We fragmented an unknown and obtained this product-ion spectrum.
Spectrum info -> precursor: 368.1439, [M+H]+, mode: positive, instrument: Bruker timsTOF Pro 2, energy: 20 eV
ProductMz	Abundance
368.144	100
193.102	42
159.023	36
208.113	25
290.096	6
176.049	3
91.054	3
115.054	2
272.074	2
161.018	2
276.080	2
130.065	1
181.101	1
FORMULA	C20H21N3O2S
SMILES	Cc1nn(C)cc1S(=O)(=O)N1Cc2ccccc2C(c2ccccc2)C1
NAME	2-[(1,3-dimethyl-1H-pyrazol-4-yl)sulfonyl]-4-phenyl-1,2,3,4-tetrahydroisoquinoline
